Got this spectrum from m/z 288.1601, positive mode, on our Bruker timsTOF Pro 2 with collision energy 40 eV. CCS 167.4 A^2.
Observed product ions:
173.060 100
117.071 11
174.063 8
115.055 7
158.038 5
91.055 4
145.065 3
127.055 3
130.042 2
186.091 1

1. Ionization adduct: [M+H]+
2. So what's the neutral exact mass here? 287.1521
3. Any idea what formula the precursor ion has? C17H22NO3+
4. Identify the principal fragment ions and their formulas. 173.060 C11H9O2+, 158.038 C10H6O2+, 145.065 C10H9O+, 127.055 C10H7+, 117.071 C9H9+, 115.055 C9H7+, 91.055 C7H7+
5. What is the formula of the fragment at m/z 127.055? C10H7+
6. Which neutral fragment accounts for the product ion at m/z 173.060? C6H13NO
7. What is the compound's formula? C17H21NO3
8. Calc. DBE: 8
9. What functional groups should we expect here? amide, alcohol, benzene ring, furan
10. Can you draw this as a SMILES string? CCc1oc2ccccc2c1C(=O)N(C)CC1CC(O)C1
